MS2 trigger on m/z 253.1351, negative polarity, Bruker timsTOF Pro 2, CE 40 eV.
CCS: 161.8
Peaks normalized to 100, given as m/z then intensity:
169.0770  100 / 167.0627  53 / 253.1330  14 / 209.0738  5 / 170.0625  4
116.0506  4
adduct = [M-H]-
formula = C16H18N2O
smiles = CCCCC(=O)Nc1ccncc1-c1ccccc1
